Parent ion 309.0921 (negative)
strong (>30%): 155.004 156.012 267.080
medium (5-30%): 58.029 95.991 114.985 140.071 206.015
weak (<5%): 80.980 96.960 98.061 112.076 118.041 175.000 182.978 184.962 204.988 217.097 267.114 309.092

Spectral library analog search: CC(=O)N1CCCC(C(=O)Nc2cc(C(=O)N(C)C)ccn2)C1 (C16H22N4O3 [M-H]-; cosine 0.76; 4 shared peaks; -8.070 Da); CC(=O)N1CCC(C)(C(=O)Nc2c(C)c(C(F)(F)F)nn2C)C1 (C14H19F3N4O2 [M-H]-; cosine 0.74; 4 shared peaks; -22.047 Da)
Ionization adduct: [M-H]-
Formulas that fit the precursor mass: C14H16ClFN4O (-0.9 ppm), C14H18N2O4S (+2.1 ppm), C10H17F2N4O3P (-4.1 ppm), C11H17ClF2N4O2 (-4.6 ppm); 30 CHNOPSFCl formulas within 5 ppm
Anyone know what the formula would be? C14H18N2O4S
Q: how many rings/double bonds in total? 7
Structural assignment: s1cc(C(=O)OC)cc1NC(=O)C1(C)CCN(C(C)=O)C1
Instrument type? Orbitrap ID-X
CE: 45% (normalized)
